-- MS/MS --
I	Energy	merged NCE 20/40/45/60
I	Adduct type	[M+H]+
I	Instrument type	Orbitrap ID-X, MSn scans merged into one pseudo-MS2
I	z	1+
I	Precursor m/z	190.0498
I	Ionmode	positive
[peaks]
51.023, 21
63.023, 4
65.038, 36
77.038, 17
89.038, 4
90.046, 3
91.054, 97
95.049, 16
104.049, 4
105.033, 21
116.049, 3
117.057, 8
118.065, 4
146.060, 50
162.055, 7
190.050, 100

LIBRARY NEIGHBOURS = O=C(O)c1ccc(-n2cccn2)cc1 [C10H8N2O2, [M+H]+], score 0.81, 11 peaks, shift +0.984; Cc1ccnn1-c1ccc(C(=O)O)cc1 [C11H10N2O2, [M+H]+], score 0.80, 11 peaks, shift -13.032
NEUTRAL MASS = 189.0426
CANDIDATE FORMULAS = C10H7NO3 (-0.4 ppm), C8H9F2NS (+0.8 ppm), C5H8ClN5O (+4.2 ppm)
FORMULA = C10H7NO3
FRAGMENTS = 162.055 C9H8NO2+; 146.060 C9H8NO+; 118.065 C8H8N+; 117.057 C8H7N+; 77.038 C6H5+
DIAGNOSTIC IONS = 77.038 = phenyl
RDBE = 8
NAME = 2-phenyloxazole-5-carboxylic acid
SMILES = O=C(O)c1cnc(-c2ccccc2)o1
